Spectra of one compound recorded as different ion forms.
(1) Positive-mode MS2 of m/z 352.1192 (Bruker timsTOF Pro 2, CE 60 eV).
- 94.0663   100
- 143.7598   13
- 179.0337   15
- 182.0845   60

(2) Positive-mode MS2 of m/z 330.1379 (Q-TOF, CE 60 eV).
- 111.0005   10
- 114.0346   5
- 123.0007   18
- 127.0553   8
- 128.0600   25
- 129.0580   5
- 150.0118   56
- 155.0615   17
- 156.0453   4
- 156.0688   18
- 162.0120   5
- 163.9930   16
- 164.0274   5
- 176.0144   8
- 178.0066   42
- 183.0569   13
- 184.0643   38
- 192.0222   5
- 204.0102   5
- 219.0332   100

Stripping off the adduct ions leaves 329.1300 from 352.1192 as [M+Na]+, 329.1306 from 330.1379 as [M+H]+.
State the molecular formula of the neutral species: C18H20ClN3O
Exercise: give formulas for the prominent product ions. from the [M+Na]+ precursor, 94.0663 C6H8N+
SMILES: Cn1cc(C(=O)N2CCCC3(CC3)C2)c(-c2ccccc2Cl)n1
